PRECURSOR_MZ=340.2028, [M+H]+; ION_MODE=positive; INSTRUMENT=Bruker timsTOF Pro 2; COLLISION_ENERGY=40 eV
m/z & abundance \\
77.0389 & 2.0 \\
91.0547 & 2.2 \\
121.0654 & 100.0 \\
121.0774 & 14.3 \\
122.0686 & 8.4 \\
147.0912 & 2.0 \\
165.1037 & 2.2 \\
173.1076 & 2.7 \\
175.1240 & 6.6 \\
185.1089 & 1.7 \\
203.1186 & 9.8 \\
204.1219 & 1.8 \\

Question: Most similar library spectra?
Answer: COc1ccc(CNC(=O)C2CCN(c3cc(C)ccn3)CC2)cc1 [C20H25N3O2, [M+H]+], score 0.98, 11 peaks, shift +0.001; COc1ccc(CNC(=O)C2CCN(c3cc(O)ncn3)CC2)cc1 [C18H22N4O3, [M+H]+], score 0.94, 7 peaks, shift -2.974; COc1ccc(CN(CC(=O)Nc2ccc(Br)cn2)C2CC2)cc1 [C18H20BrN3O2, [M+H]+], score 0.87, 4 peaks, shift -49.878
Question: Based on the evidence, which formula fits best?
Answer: C20H25N3O2
Question: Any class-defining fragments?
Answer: 121.0654 = methoxybenzyl; 91.0547 = benzyl/tropylium; 77.0389 = phenyl
Question: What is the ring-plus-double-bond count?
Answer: 10
Question: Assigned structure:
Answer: c1cc(CNC(=O)C2CCN(c3cccc(C)n3)CC2)ccc1OC
